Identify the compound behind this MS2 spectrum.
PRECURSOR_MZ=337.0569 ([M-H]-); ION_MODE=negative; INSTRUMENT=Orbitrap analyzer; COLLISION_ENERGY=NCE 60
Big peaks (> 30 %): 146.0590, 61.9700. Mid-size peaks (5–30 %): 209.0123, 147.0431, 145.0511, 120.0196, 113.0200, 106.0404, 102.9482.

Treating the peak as [M-H]- leaves a neutral of 337.0569 + 1.0073 = 338.0642 Da.
Mass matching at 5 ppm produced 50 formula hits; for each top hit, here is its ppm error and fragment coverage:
C11H19ClN4O2S2 +1.1 ppm, 80%
C17H11FN4OS +1.2 ppm, 84%
C10H19N4O3PS2 +1.6 ppm, 88%
C14H12F2N4O2S -2.1 ppm, 92%
C9H15FN6O3S2 +3.2 ppm, 88%
Selected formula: C14H12F2N4O2S (error -2.1 ppm, RDBE 10).
Which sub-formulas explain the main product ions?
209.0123 C7H5N4O2S-, loss of C7H6F2
146.0590 C7H6N4-, loss of C7H5F2O2S
113.0200 C6H3F2-, loss of C8H8N4O2S
61.9700 NOS-, loss of C14H11F2N3O
Annotation: n12cc(NS(=O)(=O)Cc3cc(F)ccc3F)cnc1cc(C)n2, C14H12F2N4O2S
